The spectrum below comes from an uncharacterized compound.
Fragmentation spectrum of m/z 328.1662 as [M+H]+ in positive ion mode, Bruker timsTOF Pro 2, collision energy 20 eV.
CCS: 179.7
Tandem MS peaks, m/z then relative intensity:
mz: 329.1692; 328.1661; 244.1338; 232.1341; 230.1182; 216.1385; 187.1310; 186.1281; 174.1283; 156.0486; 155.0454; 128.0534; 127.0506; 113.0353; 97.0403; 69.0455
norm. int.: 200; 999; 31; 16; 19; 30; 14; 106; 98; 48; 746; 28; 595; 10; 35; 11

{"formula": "C18H21N3O3", "smiles": "o1nc(C)nc1COCC(=O)N1CC2(CCCC2)c2ccccc21"}
